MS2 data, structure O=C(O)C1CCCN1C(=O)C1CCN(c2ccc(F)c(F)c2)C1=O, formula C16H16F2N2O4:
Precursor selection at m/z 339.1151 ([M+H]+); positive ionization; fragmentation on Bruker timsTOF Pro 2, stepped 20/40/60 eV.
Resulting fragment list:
339.116 / 6
293.110 / 100
196.058 / 22
168.063 / 6
153.039 / 4
148.056 / 3
140.032 / 12
113.020 / 4
70.066 / 9
